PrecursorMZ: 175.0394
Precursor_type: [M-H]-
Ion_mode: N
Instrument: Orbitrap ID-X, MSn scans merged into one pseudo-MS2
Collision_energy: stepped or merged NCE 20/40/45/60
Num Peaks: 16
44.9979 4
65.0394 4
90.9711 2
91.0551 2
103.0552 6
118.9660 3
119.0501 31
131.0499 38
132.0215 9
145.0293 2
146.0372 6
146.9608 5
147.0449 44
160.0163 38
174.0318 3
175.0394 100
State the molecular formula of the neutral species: C10H8O3
Annotated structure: Cc1cc(=O)oc2ccc(O)cc12
What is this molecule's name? 6-Hydroxy-4-methylcoumarin
